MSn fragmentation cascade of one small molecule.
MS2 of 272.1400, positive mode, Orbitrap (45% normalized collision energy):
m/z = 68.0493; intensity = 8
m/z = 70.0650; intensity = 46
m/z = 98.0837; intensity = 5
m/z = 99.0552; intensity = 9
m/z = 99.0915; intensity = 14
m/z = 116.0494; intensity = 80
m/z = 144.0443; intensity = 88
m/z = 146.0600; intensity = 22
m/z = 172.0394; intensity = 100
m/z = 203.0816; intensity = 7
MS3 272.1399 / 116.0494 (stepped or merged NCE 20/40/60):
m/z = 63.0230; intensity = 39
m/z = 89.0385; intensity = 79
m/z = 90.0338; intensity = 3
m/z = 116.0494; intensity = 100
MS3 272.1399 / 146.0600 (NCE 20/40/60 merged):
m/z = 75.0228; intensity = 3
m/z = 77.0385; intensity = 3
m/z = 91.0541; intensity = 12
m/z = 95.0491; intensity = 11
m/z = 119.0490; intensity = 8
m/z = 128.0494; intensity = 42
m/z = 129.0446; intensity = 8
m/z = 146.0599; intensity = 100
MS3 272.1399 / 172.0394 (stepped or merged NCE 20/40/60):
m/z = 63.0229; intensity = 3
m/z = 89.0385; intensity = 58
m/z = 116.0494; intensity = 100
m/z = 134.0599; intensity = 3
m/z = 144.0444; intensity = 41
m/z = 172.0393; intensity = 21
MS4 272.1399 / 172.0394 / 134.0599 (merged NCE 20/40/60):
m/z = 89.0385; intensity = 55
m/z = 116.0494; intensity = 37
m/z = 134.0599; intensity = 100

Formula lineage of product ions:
C15H18N3O2+, minus C7H12N2O2 gives C8H6N+
C15H18N3O2+, minus C6H10N2O gives C9H8NO+
C15H18N3O2+, minus C5H12N2 gives C10H6NO2+
What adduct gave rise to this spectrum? [M+H]+. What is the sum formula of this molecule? C15H17N3O2. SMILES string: CN(C(=O)c1cc(=O)[nH]c2ccccc12)C1CCNC1.
